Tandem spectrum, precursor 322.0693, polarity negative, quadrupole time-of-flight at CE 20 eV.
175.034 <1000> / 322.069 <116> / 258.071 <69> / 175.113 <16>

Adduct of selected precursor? [M-H]-
What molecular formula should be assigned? C14H17N3O2S2
Label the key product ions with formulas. 258.071 C13H12N3OS-; 175.034 C9H7N2S-
Which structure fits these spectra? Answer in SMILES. CC(CS(C)=O)NC(=O)Nc1cc(-c2ccccc2)ns1
Substance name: 3-(1-methanesulfinylpropan-2-yl)-1-(3-phenyl-1,2-thiazol-5-yl)urea
